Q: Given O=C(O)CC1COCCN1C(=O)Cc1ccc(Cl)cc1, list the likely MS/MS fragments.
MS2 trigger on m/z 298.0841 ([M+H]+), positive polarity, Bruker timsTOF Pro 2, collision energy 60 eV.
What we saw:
{125.016, 100} (C7H6Cl+);{99.000, 9};{89.040, 14} (C7H5+);{86.061, 29} (C4H8NO+)
Ion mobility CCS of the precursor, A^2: 165.5
